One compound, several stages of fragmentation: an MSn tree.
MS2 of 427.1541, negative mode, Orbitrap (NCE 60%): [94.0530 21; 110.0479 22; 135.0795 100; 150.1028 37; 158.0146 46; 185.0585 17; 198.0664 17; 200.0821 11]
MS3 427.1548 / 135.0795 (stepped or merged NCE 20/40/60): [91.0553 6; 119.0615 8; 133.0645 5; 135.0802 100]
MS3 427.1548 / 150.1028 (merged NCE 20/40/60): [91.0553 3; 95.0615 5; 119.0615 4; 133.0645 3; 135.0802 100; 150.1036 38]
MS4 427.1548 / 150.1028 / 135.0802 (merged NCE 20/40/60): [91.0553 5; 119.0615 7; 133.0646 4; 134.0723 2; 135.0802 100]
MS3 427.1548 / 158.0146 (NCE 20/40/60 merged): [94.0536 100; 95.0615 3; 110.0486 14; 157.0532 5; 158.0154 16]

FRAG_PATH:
C20H23N6O3S-, minus C13H14N3O3S gives C7H9N3-
adduct: [M-H]-
formula: C20H24N6O3S
smiles: COc1ccccc1-c1ccc(N2CC(N(C)S(=O)(=O)c3c(C)n[nH]c3C)C2)nn1
